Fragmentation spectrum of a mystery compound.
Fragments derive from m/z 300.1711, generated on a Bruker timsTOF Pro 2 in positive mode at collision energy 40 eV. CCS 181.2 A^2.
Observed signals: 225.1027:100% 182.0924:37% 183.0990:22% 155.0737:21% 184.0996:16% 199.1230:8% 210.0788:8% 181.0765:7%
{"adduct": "[M+H]+", "neutral_mass": "299.1634", "precursor_ion": "C17H22N3O2+", "fragments": "225.1027 C14H13N2O+, 210.0788 C13H10N2O+, 199.1230 C13H15N2+, 184.0996 C12H12N2+, 181.0765 C12H9N2+, 155.0737 C11H9N+", "formula": "C17H21N3O2", "rdbe": "9", "groups": "alcohol; urea; benzene ring; pyridine", "smiles": "CC(NC(=O)NCCCO)c1ccc(-c2ccncc2)cc1", "name": "3-(3-hydroxypropyl)-1-{1-[4-(pyridin-4-yl)phenyl]ethyl}urea"}
